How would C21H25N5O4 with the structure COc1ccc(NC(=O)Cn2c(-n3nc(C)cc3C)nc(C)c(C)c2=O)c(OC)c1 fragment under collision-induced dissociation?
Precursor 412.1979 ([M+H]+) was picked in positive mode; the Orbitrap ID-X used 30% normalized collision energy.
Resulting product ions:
strong (>30%): 231.124 259.119
medium (5-30%): 109.076 163.063 194.081 219.124 412.197
weak (<5%): 162.055 166.086 233.140
